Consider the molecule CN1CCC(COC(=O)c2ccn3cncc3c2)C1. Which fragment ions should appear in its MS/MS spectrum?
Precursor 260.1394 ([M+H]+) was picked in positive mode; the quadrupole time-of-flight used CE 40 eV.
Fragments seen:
<pre>
145.0400: 99 [C8H5N2O+]
117.0449: 100 [C7H5N2+]
98.0967: 27 [C6H12N+]
96.0809: 4 [C6H10N+]
90.0337: 13
83.0726: 4 [C5H9N+]
82.0651: 4 [C5H8N+]
70.0652: 11 [C4H8N+]
</pre>
